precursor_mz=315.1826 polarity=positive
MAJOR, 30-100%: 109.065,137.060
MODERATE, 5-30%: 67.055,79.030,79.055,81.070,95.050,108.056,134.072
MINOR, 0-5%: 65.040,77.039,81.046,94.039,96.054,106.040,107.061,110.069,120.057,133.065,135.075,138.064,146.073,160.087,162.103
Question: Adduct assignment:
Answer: [M+H]+
Question: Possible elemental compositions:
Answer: C10H22N10S (+1.2 ppm), C15H27N2O3P (-1.9 ppm), C17H22N4O2 (+3.3 ppm), C14H26ClF3N2 (+5.3 ppm), C12H20F2N8 (-8.2 ppm); 27 CHNOPSFCl formulas within 10 ppm
Question: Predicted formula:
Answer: C17H22N4O2
Question: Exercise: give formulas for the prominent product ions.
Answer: 137.060 C8H9O2+, 109.065 C7H9O+, 95.050 C6H7O+
Question: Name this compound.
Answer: 2,4,5-trimethyl-N-[1-(pyrimidin-2-yl)piperidin-4-yl]furan-3-carboxamide
Question: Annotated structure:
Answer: C1CN(c2ncccn2)CCC1NC(=O)c1c(C)oc(C)c1C
Question: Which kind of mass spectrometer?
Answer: Bruker timsTOF Pro 2
Question: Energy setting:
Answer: 60 eV
Question: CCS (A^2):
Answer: 175.3
